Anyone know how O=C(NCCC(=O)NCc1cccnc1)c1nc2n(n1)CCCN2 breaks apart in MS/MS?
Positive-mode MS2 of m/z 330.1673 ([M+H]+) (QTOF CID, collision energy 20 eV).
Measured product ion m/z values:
151.0621 <4%>; 163.0868 <4%>; 168.0886 <19%>; 180.0882 <12%>; 222.0992 <93%>; 312.1565 <2%>; 330.1673 <100%>.
